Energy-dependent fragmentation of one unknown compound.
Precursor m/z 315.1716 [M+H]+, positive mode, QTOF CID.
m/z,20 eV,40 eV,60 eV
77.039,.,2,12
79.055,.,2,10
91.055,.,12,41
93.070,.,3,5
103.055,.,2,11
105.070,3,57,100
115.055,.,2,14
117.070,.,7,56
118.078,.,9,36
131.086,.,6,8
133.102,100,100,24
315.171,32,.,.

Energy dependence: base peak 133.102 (C10H13+) at low CE -> 105.070 (C8H9+) at high CE.
{"fragments": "133.102 C10H13+, 118.078 C9H10+, 117.070 C9H9+, 115.055 C9H7+, 105.070 C8H9+, 103.055 C8H7+, 91.055 C7H7+, 79.055 C6H7+", "formula": "C18H22N2O3", "smiles": "CC(C)c1ccc(CNC(=O)c2ncoc2C2CCCO2)cc1"}
